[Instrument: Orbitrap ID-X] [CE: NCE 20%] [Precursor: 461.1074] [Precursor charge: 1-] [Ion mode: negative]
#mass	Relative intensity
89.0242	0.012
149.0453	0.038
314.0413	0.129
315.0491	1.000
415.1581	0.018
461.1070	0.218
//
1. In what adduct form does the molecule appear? [M-H]-
2. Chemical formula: C22H22O11
3. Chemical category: Phenylpropanoids and polyketides > Flavonoids > Flavonoid glycosides
4. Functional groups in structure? phenol; alcohol; methoxy; glycoside; benzene ring
5. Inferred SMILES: COc1cc(O)c2c(=O)c(OC3OC(C)C(O)C(O)C3O)c(-c3ccc(O)cc3)oc2c1O
